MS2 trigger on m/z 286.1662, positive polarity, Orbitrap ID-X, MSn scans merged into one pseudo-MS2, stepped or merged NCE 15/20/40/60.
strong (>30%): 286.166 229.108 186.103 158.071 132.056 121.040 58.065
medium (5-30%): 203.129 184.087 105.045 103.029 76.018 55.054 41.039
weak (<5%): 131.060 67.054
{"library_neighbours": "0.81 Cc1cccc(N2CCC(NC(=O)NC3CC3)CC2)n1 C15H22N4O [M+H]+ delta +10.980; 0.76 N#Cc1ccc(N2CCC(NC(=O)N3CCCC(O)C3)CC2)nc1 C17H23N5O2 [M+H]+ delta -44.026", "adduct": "[M+H]+", "candidate_formulas": "C15H19N5O (-0.1 ppm), C12H20FN5O2 (-4.1 ppm), C14H23NO5 (+4.6 ppm); 7 CHNOPSFCl formulas within 5 ppm", "formula": "C15H19N5O", "smiles": "N#Cc1ccc(N2CCC(NC(=O)NC3CC3)CC2)nc1"}
